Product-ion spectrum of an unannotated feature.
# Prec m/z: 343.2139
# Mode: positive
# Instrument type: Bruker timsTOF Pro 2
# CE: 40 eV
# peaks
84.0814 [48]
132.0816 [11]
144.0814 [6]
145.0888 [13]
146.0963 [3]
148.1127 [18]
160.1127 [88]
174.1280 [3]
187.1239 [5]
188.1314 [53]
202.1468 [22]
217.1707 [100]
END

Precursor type [M+H]+; M(neutral) = 343.2139 - 1.0073 = 342.2066 Da.
Taking C19H26N4O2 from the 32 candidates at 10 ppm (+3.1 ppm error, RDBE 9).
Fragment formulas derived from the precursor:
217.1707 C14H21N2+, loss of C5H6N2O2
202.1468 C13H18N2+, loss of C6H9N2O2
188.1314 C12H16N2+, loss of C7H11N2O2
160.1127 C11H14N+, loss of C8H13N3O2
148.1127 C10H14N+, loss of C9H13N3O2
145.0888 C10H11N+, loss of C9H16N3O2
144.0814 C10H10N+, loss of C9H17N3O2
132.0816 C9H10N+, loss of C10H17N3O2
84.0814 C5H10N+, loss of C14H17N3O2
Confirmed: CC(C(=O)Nc1cc(C)no1)N1CCN(c2cc(C)ccc2C)CC1 (C19H26N4O2).
